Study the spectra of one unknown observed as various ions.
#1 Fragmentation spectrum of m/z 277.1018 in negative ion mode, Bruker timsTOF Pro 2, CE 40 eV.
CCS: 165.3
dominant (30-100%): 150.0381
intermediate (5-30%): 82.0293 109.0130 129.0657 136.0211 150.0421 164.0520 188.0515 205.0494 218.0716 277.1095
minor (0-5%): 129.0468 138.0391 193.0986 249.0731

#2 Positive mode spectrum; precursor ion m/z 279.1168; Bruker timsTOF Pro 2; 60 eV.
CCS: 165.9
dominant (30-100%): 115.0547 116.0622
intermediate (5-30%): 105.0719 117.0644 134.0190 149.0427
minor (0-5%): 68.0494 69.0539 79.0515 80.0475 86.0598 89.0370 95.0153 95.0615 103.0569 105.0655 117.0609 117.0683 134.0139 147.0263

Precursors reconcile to 278.1091 from 277.1018 as [M-H]-, 278.1095 from 279.1168 as [M+H]+.
1. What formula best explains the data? C14H18N2O2S
2. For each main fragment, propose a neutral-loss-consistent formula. from the [M+H]+ precursor, 149.0427 C9H9S+; 134.0190 C8H6S+; 116.0622 C9H8+; 115.0547 C9H7+; 89.0370 C7H5+
3. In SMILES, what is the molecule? O=C(NC1CCSc2ccccc21)C1CC(O)CN1
